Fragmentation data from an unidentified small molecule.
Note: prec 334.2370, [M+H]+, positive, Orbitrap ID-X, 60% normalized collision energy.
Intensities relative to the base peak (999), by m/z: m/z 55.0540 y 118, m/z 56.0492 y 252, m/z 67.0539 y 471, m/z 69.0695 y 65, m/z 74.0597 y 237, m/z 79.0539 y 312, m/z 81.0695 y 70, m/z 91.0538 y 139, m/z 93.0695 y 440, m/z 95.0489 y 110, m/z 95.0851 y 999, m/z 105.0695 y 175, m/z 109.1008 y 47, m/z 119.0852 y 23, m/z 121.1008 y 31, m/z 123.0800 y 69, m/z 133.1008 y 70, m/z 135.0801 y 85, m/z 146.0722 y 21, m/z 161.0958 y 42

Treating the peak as [M+H]+ leaves a neutral of 334.2370 - 1.0073 = 333.2297 Da.
My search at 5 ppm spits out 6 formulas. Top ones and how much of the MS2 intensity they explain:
C14H32N5O2P +1.1 ppm, 86%
C20H31NO3 -2.0 ppm, 100%
C13H28FN7O2 +2.6 ppm, 86%
The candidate C20H31NO3 wins on explained fragment intensity; error -2.0 ppm, RDBE 6.
Reading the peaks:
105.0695 C8H9+, loss of C12H23NO3
95.0851 C7H11+, loss of C13H21NO3
93.0695 C7H9+, loss of C13H23NO3
91.0538 C7H7+, loss of C13H25NO3
79.0539 C6H7+, loss of C14H25NO3
74.0597 C3H8NO+, loss of C17H24O2
67.0539 C5H7+, loss of C15H25NO3
56.0492 C3H6N+, loss of C17H26O3
55.0540 C4H7+, loss of C16H25NO3
The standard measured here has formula C20H31NO3 and structure OC(CNC1CCCC12CCOCC2)COc1c(C)cccc1C.
